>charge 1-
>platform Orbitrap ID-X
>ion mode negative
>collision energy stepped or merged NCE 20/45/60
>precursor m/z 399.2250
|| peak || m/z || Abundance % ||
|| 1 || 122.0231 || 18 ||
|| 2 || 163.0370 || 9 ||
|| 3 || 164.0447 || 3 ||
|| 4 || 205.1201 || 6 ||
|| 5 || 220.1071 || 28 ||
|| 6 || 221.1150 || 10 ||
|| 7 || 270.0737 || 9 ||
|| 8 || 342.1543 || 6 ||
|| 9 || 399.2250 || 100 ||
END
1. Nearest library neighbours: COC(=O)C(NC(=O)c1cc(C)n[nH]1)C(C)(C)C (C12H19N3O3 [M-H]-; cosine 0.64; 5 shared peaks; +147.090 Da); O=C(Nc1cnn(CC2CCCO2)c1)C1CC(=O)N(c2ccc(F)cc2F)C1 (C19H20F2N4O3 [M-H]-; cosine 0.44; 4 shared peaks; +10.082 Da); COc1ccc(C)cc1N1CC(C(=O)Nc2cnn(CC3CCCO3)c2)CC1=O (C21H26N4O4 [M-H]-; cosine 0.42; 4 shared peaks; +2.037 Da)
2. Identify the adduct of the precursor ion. [M-H]-
3. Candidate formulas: C14H28F4N8O (+0.1 ppm), C19H30F6N2 (+2.4 ppm), C17H27F3N8 (+3.0 ppm), C19H28N8O2 (-3.1 ppm); 31 CHNOPSFCl formulas within 5 ppm
4. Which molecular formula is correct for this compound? C19H28N8O2
5. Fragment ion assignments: 270.0737 C11H8N7O2-, 221.1150 C9H13N6O-, 220.1071 C9H12N6O-
6. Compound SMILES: CCCCNc1nc(N)c2[nH]c(=O)n(Cc3ccc(OCCN(C)C)nc3)c2n1
